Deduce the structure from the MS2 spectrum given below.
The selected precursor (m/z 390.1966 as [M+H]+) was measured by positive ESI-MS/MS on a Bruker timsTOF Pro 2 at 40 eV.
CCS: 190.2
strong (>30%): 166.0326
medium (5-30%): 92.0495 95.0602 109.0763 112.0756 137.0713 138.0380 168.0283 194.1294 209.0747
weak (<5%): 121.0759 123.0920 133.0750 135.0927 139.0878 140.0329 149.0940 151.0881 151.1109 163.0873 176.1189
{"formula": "C19H27N5O2S", "smiles": "CSCc1cccnc1C(=O)N(C)CC1OCCN(C)C1c1cnn(C)c1"}
